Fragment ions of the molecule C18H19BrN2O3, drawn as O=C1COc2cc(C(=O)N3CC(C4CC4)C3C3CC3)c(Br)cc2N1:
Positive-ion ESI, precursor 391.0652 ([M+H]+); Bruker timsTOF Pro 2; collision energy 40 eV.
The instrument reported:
TALL (30-100%): m/z 204.053 [C10H8N2O3+] 253.945 [C9H5BrNO3+]
MEDIUM (5-30%): m/z 225.951 [C8H5BrNO2+]
SHORT (0-5%): m/z 79.054 [C6H7+] 176.059 [C9H8N2O2+] 223.934 [C8H3BrNO2+] 252.961 [C9H6BrN2O2+]
Collision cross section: 181.6
